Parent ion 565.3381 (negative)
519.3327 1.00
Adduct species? [M+HCOO]-. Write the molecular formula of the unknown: C30H48O7. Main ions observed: 519.3327 C30H47O7-. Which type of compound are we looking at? Lipids and lipid-like molecules > Prenol lipids. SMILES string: C1(CO)(CO)C(O)C(O)CC2(C)C1CCC1(C)C2CC=C2C3CC(C)(C)CCC3(C(=O)O)C(O)CC21C. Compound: Platicodigenin. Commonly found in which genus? Platycodon. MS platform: Orbitrap ID-X. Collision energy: NCE 20.
